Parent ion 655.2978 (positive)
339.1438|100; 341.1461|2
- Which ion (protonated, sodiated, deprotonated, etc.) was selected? [2M+Na]+
- Formula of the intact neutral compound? C16H20N4O3
- For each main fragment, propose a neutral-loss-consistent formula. 339.1438 C16H20N4NaO3+
- Which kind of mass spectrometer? Bruker timsTOF Pro 2
- Which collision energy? 40 eV
- CCS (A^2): 250.2
